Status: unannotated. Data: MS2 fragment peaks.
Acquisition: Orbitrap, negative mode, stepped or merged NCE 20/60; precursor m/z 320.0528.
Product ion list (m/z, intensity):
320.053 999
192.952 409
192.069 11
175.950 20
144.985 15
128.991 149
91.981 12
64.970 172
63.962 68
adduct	[M-H]-
formula	C13H17ClFNO3S
smiles	CC1(CNS(=O)(=O)c2ccc(F)c(Cl)c2)CCOCC1
name	3-CHLORO-4-FLUORO-N-[(4-METHYLOXAN-4-YL)METHYL]BENZENE-1-SULFONAMIDE
